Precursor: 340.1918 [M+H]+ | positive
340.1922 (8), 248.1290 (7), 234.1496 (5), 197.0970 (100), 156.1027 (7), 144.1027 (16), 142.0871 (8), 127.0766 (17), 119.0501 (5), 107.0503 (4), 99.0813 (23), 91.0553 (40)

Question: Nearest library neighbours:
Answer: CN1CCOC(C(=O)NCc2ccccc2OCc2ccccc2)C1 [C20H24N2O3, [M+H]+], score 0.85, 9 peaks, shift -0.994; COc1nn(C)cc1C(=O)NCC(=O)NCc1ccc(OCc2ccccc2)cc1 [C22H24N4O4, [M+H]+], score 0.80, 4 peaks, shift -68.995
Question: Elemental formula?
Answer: C21H25NO3
Question: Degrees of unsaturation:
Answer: 10
Question: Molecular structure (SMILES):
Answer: CC1(C(=O)NCc2ccccc2OCc2ccccc2)CCOCC1
Question: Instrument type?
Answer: Bruker timsTOF Pro 2
Question: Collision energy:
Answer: 20 eV
Question: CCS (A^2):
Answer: 179.8
